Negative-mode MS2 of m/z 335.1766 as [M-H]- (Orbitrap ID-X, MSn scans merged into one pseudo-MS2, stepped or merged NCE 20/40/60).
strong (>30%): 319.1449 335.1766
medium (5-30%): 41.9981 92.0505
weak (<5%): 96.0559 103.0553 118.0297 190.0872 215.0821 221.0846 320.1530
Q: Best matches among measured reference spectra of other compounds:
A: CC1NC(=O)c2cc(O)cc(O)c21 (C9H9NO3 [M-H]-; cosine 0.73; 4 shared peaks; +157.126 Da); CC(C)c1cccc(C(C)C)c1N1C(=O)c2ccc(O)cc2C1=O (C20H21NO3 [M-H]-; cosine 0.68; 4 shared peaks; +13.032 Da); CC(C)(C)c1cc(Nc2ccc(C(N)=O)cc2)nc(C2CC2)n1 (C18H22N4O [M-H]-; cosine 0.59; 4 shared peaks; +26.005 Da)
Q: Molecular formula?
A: C21H24N2O2
Q: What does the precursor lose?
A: CH3 (a methyl radical) to 320.1530
Q: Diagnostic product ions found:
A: 41.9981 = cyanate
Q: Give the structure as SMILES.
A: CC(C)c1ccc(C(=O)Nc2ccc(C(=O)N3CCCC3)cc2)cc1
